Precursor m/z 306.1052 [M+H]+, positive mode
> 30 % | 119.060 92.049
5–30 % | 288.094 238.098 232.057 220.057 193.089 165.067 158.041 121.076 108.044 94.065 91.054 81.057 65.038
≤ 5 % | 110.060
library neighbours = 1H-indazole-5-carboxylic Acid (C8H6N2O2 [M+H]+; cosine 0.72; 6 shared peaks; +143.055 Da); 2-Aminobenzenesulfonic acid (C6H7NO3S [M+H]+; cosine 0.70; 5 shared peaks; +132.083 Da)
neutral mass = 305.0976
formula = C15H13F2N3O2
neutral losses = H2O (water) to 288.094
rdbe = 10
smiles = O=C(Nc1ccc(OC(F)F)cc1)c1cc2c(nn1)CCC2
instrument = Orbitrap ID-X
collision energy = 60% (normalized)
